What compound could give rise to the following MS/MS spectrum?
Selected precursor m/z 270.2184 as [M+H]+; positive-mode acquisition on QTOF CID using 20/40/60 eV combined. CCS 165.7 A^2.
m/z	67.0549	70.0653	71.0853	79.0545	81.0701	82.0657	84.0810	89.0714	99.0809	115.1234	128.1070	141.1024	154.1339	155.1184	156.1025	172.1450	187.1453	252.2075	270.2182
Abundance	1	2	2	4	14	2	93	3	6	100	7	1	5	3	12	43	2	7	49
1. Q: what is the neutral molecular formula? C14H27N3O2
2. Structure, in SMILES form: CNC1CCN(C(=O)CNC(=O)CCC(C)C)CC1
3. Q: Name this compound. 4-methyl-N-{2-[4-(methylamino)piperidin-1-yl]-2-oxoethyl}pentanamide
